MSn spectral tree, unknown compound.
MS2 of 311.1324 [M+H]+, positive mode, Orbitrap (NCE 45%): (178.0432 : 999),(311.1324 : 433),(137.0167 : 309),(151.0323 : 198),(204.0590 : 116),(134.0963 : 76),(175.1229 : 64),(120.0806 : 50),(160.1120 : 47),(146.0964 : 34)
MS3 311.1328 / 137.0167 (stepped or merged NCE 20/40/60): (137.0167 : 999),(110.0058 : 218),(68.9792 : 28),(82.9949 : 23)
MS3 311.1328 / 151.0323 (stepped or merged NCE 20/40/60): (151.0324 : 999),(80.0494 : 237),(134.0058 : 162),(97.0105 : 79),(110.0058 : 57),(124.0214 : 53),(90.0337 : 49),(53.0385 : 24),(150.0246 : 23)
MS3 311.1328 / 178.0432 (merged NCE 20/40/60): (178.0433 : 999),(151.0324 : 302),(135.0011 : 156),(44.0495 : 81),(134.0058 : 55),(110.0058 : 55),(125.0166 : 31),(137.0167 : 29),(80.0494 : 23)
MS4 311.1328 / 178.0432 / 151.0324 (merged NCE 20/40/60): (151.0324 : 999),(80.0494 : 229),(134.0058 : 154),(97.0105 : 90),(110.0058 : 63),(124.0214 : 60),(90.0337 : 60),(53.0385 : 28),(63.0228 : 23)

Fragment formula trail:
C17H19N4S+, minus C11H14N2 gives C6H5N2S+
C17H19N4S+, minus C9H11N gives C8H8N3S+, minus CHN gives C7H7N2S+
Question: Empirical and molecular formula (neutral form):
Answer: C17H18N4S
Question: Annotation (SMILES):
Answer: Cc1cccc(N2CCN(c3ncnc4ccsc34)CC2)c1
